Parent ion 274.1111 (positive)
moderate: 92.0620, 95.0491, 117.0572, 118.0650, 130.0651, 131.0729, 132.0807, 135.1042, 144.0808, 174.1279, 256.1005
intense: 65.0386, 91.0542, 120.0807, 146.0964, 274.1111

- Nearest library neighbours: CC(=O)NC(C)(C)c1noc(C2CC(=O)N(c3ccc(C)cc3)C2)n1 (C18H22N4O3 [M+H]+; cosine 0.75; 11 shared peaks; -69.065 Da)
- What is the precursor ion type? [M+H]+
- Neutral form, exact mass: 273.1035
- Top-ranked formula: C12H19NO4S
- Name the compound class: Toluenes
- Inferred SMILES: CCN(CC(O)CS(=O)(=O)O)c1cccc(C)c1
- Instrument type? Orbitrap ID-X, MSn scans merged into one pseudo-MS2
- Which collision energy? merged NCE 20/40/45/60
